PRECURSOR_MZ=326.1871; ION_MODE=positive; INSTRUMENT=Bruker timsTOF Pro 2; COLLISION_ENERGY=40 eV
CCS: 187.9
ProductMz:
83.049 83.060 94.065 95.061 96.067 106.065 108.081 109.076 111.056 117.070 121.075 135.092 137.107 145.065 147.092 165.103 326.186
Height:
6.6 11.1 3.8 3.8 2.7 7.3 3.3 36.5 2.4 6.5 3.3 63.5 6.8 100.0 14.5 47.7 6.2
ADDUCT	[M+H]+
FORMULA	C19H23N3O2
SMILES	Cn1cncc1C1CC(NC(=O)c2ccc3c(c2)CCC3)CCO1
